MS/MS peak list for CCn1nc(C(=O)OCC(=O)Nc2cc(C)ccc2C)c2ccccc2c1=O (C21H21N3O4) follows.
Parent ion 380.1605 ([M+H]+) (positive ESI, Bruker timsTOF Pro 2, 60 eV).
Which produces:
Big peaks (> 30 %): [130.030 [C8H4NO+] 102.035 [C7H4N+]]
Mid-size peaks (5–30 %): [145.041 [C8H5N2O+] 117.046 [C7H5N2+] 90.035]
Small peaks (≤ 5 %): [173.072 [C10H9N2O+] 173.035 [C9H5N2O2+] 75.023]
CCS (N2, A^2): 191.3
